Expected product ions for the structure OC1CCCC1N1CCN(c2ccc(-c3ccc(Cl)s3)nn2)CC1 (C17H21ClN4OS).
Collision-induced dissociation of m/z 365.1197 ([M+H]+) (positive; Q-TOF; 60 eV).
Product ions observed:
# m/z,abundance [%],Annotation
80.0500,10,C5H6N+
104.9563,25,
154.9725,11,
161.0178,10,
167.9673,15,
170.0712,12,C10H8N3+
175.0333,31,
194.9781,73,C8H4ClN2S+
196.9931,11,C8H6ClN2S+
202.0450,31,
206.0484,17,
211.0102,13,
212.0057,13,C8H7ClN3S+
236.0052,16,C10H7ClN3S+
238.0209,100,C10H9ClN3S+
264.0365,41,C12H11ClN3S+
